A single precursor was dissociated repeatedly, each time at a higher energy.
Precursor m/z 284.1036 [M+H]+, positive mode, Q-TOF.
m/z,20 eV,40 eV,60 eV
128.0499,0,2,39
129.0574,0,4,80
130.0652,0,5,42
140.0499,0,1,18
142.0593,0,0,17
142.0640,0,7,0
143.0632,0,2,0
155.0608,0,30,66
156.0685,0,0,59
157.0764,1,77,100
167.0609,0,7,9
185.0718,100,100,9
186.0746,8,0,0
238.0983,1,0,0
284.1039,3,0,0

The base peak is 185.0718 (C11H9N2O+) when the collision energy is low and 157.0764 (C10H9N2+) when it is high.
{"fragments": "185.0718 C11H9N2O+; 157.0764 C10H9N2+; 156.0685 C10H8N2+; 155.0608 C10H7N2+; 130.0652 C9H8N+; 129.0574 C9H7N+; 128.0499 C9H6N+", "formula": "C15H13N3O3", "smiles": "C(=O)(COc1cc(C)on1)Nc1cccc2cccnc12", "name": "2-[(5-methyl-1,2-oxazol-3-yl)oxy]-N-(quinolin-8-yl)acetamide"}
